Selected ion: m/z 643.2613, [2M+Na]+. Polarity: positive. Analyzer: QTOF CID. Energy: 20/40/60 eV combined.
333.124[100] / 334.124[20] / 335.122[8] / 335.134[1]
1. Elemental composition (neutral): C15H22N2O3S
2. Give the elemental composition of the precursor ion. C30H44N4NaO6S2+
